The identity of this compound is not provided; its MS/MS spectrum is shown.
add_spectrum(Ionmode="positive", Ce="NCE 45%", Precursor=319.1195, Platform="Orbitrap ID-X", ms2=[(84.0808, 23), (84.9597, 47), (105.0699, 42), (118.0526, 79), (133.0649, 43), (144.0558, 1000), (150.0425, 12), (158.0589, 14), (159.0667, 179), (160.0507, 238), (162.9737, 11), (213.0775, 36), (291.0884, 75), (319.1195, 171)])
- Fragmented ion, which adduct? [M+H]+
- Suggest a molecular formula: C18H14N4O2
- Can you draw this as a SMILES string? c1cccc2c1OCCC2c1nc(-c2ccc3nc[nH]c3c2)no1
